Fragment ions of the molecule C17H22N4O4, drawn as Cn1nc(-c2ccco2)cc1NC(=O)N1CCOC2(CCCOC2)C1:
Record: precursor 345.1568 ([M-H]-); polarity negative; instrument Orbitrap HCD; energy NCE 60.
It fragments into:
#Peak m/z  norm. int. [%]
69.0343  37
96.0817  47
99.0450  100
108.0818  6
147.0436  21
162.0672  21
